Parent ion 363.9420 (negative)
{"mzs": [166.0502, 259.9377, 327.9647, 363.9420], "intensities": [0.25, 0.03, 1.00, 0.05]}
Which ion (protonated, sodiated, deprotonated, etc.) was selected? [M+Cl]-. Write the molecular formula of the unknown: C12H12BrNO3S. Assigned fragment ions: 327.9647 C12H11BrNO3S-; 259.9377 C8H7BrNO2S-; 166.0502 C8H8NO3-. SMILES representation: o1cccc1C(C)(O)CNC(=O)c1cc(Br)cs1. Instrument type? Orbitrap ID-X. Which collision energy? 20% (normalized).
